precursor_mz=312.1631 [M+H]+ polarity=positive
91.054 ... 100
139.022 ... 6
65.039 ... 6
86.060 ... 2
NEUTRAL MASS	311.1555
FORMULA	C16H25NO3S
FRAGMENTS	139.022 C7H7OS+, 91.054 C7H7+, 65.039 C5H5+
SMILES	Cc1ccc(S(=O)(=O)CC(C)NC2COC(C)(C)C2)cc1
INSTRUMENT	Bruker timsTOF Pro 2
COLLISION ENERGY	60 eV
CCS	173.9
